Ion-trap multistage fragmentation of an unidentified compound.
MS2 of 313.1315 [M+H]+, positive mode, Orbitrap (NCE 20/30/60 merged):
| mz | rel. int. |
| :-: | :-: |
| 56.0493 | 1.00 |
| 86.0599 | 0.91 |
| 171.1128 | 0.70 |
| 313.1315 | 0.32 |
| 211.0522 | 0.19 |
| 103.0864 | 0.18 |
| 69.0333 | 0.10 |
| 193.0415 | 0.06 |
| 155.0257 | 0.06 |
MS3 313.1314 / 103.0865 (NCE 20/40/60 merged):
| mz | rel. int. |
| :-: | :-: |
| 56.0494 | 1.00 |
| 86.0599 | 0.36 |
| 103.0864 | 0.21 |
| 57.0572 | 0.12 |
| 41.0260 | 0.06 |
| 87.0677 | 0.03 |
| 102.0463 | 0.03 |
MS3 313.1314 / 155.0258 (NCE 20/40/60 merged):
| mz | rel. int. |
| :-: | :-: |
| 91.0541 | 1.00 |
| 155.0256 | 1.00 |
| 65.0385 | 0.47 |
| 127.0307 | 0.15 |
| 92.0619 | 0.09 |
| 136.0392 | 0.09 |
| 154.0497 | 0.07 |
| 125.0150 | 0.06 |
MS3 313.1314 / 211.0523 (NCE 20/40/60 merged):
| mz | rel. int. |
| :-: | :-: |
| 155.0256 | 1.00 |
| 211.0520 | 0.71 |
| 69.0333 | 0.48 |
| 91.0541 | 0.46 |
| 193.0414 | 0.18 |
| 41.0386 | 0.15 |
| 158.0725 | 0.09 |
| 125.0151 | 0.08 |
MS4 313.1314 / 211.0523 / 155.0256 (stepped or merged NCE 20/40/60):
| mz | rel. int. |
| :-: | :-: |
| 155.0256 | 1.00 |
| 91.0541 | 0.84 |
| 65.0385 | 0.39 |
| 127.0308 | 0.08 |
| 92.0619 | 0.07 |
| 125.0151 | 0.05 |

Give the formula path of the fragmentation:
C15H22ClN2O3+, minus C11H11ClO2 gives C4H11N2O+
C15H22ClN2O3+, minus C7H14N2O2 gives C8H8ClO+
C15H22ClN2O3+, minus C4H10N2O gives C11H12ClO2+, minus C3H4O gives C8H8ClO+
Which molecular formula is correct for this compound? C15H21ClN2O3. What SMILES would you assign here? Cc1cc(Cl)ccc1OCCCC(=O)NN1CCOCC1.
